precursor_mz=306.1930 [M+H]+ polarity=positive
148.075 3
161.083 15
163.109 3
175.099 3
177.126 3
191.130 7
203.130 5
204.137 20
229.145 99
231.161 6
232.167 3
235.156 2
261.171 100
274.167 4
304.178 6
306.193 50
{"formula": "C15H23N5O2", "fragments": "261.171 C14H21N4O+; 229.145 C13H17N4+; 161.083 C8H9N4+", "neutral_losses": "CH3NO (formamide (or NH3 + CO)) to 261.171", "smiles": "COC1CC(C(N)=O)N(c2cc(N3CCCCC3)ncn2)C1", "instrument": "Bruker timsTOF Pro 2", "collision_energy": "40 eV", "ccs": "174.2"}
